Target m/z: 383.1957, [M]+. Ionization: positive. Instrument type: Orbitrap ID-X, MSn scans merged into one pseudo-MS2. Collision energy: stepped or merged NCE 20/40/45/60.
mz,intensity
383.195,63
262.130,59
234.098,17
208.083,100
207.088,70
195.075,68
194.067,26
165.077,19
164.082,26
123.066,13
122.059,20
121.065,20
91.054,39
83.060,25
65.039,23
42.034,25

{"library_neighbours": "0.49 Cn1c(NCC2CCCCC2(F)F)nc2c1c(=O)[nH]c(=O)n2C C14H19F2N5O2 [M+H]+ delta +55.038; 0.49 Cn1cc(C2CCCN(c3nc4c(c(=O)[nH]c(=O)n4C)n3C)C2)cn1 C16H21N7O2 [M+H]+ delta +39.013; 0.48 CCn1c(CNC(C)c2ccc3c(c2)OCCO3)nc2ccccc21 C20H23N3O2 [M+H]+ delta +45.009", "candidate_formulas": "C13H31ClN7O2P (-0.8 ppm), C11H27FN9O3P (+1.0 ppm), C19H33Cl2F2N (+1.1 ppm), C20H25N5O3 (+1.3 ppm), C14H26N9O2P (+4.0 ppm); 28 CHNOPSFCl formulas within 5 ppm", "formula": "C20H25N5O3", "smiles": "COc1ccccc1CC1CCN(c2nc3c(c(=O)[nH]c(=O)n3C)n2C)CC1", "name": "8-{4-[(2-methoxyphenyl)methyl]piperidin-1-yl}-3,7-dimethyl-2,3,6,7-tetrahydro-1H-purine-2,6-dione"}
